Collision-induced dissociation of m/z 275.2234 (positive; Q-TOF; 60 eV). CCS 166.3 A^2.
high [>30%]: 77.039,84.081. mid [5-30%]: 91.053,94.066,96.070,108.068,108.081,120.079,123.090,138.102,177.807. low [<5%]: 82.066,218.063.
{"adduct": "[M+H]+", "formula": "C16H26N4", "precursor_ion": "C16H27N4+", "smiles": "CCc1nc(C)cc(NC2CCN(CC3CC3)CC2)n1"}
